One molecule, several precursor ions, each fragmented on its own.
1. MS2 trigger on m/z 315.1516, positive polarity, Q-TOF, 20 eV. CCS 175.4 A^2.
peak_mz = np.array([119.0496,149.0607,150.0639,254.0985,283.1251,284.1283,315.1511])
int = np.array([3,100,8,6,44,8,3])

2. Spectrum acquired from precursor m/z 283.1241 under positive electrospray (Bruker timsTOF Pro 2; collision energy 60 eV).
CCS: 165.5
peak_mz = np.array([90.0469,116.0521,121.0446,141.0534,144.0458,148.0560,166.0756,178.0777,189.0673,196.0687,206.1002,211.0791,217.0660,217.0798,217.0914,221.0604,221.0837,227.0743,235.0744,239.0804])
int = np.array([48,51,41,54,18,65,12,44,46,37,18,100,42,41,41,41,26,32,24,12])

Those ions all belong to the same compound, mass 314.1443 from 315.1516 as [M+H]+, 314.1430 from 283.1241 as [M+H-CH3OH]+.
Molecular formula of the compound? C18H19FN2O2
Which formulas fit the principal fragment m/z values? from the [M+H]+ precursor, 283.1251 C17H16FN2O+; 254.0985 C16H13FNO+; 149.0607 C9H9O2+
Write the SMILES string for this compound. COCc1ccccc1C(=O)Nc1ccc2c(c1F)CCNC2
Proposed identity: N-(5-fluoro-1,2,3,4-tetrahydroisoquinolin-6-yl)-2-(methoxymethyl)benzamide
